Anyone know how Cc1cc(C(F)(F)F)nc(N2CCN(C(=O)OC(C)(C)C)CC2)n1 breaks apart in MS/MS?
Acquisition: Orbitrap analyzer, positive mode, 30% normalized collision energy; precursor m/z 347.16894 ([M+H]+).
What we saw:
big peaks | 204.07419 [C8H9F3N3+], 247.11629 [C10H14F3N4+]
mid-size peaks | 291.10648 [C11H14F3N4O2+]
small peaks | 57.06968 [C4H9+], 91.05397, 230.08933 [C10H11F3N3+]
